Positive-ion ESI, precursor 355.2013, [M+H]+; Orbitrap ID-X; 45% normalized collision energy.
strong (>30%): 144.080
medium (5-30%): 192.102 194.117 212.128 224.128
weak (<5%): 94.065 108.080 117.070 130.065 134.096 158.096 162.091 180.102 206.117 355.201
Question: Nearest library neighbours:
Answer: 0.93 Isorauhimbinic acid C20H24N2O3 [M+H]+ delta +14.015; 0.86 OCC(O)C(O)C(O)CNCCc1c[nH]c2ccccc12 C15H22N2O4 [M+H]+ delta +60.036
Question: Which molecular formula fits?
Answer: C21H26N2O3
Question: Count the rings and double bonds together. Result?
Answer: 10
Question: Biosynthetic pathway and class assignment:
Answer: Alkaloids > Tryptophan alkaloids
Question: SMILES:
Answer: COC(=O)C1C(O)CCC2CN3CCc4c([nH]c5ccccc45)C3CC21
